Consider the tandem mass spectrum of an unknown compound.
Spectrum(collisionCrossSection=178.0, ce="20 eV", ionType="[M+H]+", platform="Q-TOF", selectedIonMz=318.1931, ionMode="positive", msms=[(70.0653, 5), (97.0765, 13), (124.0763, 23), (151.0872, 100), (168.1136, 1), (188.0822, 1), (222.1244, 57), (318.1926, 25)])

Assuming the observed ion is [M+H]+, M is 318.1931 - 1.0073 = 317.1858 Da.
15 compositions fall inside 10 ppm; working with C16H23N5O2 (+2.0 ppm; RDBE 8).
Fragment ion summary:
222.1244 C11H16N3O2+, loss of C5H8N2
151.0872 C8H11N2O+, loss of C8H13N3O
124.0763 C7H10NO+, loss of C9H14N4O
97.0765 C5H9N2+, loss of C11H15N3O2
70.0653 C4H8N+, loss of C12H16N4O2; pyrrolinium (proline/pyrrolidine immonium)
Proposed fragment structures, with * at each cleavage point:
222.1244 *CCC(=O)N1CCCC1c1noc(CC)n1
151.0872 *C(=O)CCn1nc(C)cc1C
124.0763 *CCC(=O)N1CCCC1*
97.0765 *n1nc(C)cc1C
Candidate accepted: n1c(C)cc(C)n1CCC(=O)N1CCCC1c1noc(CC)n1, C16H23N5O2.
